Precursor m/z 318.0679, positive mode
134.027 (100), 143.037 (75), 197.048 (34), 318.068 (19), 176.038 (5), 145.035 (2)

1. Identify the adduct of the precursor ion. [M+H]+
2. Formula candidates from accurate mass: C9H19NO7S2 (+1.0 ppm), C12H16ClN3O3S (+1.7 ppm), C15H12ClF4N (+3.7 ppm), C13H9ClFN7 (+4.5 ppm), C11H13FN3O5P (+9.3 ppm); 67 CHNOPSFCl formulas within 10 ppm
3. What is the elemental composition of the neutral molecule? C12H16ClN3O3S
4. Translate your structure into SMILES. CN(C(=O)CCN1CCCS1(=O)=O)c1ccc(Cl)cn1
5. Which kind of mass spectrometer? Bruker timsTOF Pro 2
6. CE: 20 eV
7. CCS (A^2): 163.9
